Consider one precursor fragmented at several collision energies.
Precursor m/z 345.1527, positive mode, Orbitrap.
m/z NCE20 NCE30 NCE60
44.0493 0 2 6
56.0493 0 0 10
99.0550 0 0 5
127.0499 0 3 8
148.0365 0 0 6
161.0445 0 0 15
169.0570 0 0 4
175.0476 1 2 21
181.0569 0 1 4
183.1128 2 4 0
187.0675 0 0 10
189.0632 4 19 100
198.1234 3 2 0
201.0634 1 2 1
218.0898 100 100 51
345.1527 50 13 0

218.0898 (C9H11F3N3+) dominates at low energy and 189.0632 (C8H8F3N2+) at high energy.
- Which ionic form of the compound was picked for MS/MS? [M+H]+
- MS2 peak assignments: 218.0898 C9H11F3N3+, 189.0632 C8H8F3N2+, 175.0476 C7H6F3N2+
- Chemical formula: C15H19F3N4O2
- SMILES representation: CC(C)CNC(=O)N1CCN(c2ccnc(C(F)(F)F)c2)C(=O)C1
